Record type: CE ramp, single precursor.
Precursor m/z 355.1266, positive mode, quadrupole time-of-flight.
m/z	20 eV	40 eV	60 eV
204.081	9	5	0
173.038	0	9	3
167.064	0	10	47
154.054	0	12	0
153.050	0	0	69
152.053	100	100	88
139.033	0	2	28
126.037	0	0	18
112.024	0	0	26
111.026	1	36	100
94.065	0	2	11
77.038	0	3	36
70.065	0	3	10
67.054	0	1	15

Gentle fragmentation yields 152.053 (C8H10NS+) as the main ion, while stronger fragmentation makes 111.026 (C6H7S+) the main ion.
{"adduct": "[M+H]+", "fragments": "167.064 C8H11N2S+; 152.053 C8H10NS+; 139.033 C6H7N2S+; 126.037 C6H8NS+; 111.026 C6H7S+; 94.065 C6H8N+; 67.054 C5H7+", "formula": "C15H22N4O2S2", "smiles": "Cc1nc2c(s1)C(N(C)S(=O)(=O)c1c[nH]c(C(C)C)n1)CCC2"}
